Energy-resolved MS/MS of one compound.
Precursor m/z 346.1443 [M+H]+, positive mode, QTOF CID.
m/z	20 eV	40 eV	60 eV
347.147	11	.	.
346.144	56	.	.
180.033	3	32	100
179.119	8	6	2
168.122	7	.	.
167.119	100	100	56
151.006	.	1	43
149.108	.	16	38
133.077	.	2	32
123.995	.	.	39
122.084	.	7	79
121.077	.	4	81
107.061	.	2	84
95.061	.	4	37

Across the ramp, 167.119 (C9H15N2O+) is the base peak at the low end and 180.033 (C8H7ClN3+) at the high end.
1. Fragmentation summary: 180.033 C8H7ClN3+; 167.119 C9H15N2O+; 151.006 C7H4ClN2+; 149.108 C9H13N2+; 133.077 C8H9N2+; 123.995 C6H3ClN+; 122.084 C7H10N2+; 121.077 C7H9N2+
2. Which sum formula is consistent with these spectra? C17H20ClN5O
3. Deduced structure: Cc1nc(NCC2CCCOC2c2nccn2C)c(Cl)cc1C#N
4. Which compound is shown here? 5-chloro-2-methyl-6-({[(2R,3S)-2-(1-methyl-1H-imidazol-2-yl)oxan-3-yl]methyl}amino)pyridine-3-carbonitrile
